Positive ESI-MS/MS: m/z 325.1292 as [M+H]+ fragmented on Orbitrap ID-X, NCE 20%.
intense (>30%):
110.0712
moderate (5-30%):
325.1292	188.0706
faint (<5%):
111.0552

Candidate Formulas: C14H20ClF3N2O (+0.9 ppm), C17H16N4O3 (-1.0 ppm), C16H24Cl2F2 (-1.2 ppm), C12H17ClN8O (+1.7 ppm); 26 CHNOPSFCl formulas within 5 ppm
Formula: C17H16N4O3
Groups: amide, imide, benzene ring, pyrimidine
Smiles: Cc1ccc2c(c1)C(=O)N(C(C)C(=O)Nc1ccnc(C)n1)C2=O
